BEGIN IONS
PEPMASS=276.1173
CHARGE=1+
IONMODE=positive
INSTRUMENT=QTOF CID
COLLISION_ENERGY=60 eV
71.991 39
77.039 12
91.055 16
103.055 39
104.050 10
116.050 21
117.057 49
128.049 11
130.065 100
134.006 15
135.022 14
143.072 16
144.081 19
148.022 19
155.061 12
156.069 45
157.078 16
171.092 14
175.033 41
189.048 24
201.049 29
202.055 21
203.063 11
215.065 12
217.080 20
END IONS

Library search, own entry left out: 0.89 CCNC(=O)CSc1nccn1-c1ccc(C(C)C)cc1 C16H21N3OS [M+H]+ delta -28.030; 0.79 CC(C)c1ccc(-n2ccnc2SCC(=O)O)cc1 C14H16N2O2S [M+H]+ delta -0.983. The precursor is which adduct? [M+H]+. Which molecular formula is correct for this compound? C14H17N3OS. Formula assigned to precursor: C14H18N3OS+. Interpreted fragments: 201.049 C11H9N2S+; 189.048 C10H9N2S+; 175.033 C9H7N2S+; 103.055 C8H7+; 71.991 C2H2NS+. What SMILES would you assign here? CC(C)c1ccc(-n2ccnc2SCC(N)=O)cc1.
